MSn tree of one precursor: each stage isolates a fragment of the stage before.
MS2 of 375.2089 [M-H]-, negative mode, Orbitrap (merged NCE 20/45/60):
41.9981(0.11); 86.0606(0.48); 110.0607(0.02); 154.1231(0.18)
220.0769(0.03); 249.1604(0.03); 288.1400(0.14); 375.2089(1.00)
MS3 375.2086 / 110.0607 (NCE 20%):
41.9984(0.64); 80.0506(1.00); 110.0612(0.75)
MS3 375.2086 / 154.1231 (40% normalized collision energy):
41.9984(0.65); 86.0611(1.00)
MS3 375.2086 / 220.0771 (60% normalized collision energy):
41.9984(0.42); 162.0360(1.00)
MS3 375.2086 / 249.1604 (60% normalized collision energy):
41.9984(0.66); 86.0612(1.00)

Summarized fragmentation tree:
C21H28FN2O3-, minus C15H20FNO2 gives C6H8NO-
C21H28FN2O3-, minus C12H12FNO2 gives C9H16NO-
C21H28FN2O3-, minus C7H7FO gives C14H21N2O2-
What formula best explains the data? C21H29FN2O3. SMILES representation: CC(C)C(=O)N1CCC(C(=O)NC2(c3ccc(F)cc3)CCOCC2)CC1. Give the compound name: N-[4-(4-fluorophenyl)oxan-4-yl]-1-(2-methylpropanoyl)piperidine-4-carboxamide.
